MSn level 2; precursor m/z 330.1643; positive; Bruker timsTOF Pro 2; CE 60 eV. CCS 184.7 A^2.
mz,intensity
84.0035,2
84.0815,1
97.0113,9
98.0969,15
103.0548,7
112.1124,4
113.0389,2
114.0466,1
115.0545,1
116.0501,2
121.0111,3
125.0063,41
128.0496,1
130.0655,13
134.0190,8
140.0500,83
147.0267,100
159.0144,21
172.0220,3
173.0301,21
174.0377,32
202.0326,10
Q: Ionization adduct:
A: [M+H]+
Q: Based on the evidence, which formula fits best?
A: C18H23N3OS
Q: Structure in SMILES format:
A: O=C(NC1CCN(CC)CC1)c1ccc(-c2ccsc2)nc1C
Q: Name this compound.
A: N-(1-ethylpiperidin-4-yl)-2-methyl-6-(thiophen-3-yl)pyridine-3-carboxamide
